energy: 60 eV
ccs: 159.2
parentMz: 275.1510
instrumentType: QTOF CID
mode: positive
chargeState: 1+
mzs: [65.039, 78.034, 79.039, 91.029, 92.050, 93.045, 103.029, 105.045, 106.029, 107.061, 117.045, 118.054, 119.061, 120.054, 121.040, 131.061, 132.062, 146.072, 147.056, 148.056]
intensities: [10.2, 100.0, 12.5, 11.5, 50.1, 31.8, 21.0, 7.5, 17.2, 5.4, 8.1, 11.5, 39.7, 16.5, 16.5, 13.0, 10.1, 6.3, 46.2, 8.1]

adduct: [M+H]+
formula: C14H18N4O2
smiles: CCC1CN(c2ncccc2-c2nc(C)no2)CCO1
